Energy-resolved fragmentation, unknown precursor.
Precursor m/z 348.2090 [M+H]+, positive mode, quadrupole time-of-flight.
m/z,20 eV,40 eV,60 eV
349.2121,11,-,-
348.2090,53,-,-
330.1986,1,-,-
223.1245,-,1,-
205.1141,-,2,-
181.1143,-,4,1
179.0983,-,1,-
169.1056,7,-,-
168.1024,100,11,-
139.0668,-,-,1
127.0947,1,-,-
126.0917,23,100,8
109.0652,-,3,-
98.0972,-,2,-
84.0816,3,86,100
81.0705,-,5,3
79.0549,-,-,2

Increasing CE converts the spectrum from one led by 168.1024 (C9H14NO2+) to one led by 84.0816 (C5H10N+).
Q: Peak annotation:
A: 168.1024 C9H14NO2+, 126.0917 C7H12NO+, 84.0816 C5H10N+
Q: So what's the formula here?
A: C19H26FN3O2
Q: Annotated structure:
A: CC(=O)N1CCCCC1CC(=O)Nc1c(F)cccc1N1CCCC1
